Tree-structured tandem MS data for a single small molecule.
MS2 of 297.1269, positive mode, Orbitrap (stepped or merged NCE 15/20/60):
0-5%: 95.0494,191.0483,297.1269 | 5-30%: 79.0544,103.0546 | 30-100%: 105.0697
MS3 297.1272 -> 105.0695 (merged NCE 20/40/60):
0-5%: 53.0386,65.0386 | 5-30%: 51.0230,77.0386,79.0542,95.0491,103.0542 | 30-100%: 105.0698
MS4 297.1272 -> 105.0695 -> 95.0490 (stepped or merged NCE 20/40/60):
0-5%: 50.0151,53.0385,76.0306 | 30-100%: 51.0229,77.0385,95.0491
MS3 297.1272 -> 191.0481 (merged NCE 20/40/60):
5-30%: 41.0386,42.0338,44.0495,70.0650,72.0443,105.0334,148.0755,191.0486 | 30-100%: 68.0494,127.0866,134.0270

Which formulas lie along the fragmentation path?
C14H21N2O3S+ -(C6H12N2O3S)-> C8H9+
C14H21N2O3S+ -(C8H10)-> C6H11N2O3S+
adduct	[M+H]+
formula	C14H20N2O3S
smiles	Cc1ccccc1CN(C)C(=O)CN1CCCS1(=O)=O
